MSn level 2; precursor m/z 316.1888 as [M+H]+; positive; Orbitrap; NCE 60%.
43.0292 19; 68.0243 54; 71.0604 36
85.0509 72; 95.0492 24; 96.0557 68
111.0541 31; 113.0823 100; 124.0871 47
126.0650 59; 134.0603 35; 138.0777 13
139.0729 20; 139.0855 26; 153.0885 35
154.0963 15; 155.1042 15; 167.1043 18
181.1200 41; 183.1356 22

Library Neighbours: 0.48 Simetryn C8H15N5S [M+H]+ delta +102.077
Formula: C15H21N7O
Fragments: 181.1200 C7H13N6+, 153.0885 C5H9N6+, 139.0855 C5H9N5+, 134.0603 C8H8NO+, 95.0492 C6H7O+
Smiles: c1cc(OC)ccc1C=NNc1nc(NCC)nc(NCC)n1
